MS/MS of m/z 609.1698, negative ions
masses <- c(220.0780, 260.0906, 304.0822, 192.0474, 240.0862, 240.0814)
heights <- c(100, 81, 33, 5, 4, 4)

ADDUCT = [2M-H]-
NEUTRAL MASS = 305.0875
FORMULA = C13H14F3NO4
PRECURSOR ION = C26H27F6N2O8-
RDBE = 6
SMILES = c1(C(=O)N(CC2CCC2)CC(F)(F)F)cc(C(=O)O)co1
INSTRUMENT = Bruker timsTOF Pro 2
COLLISION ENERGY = 40 eV
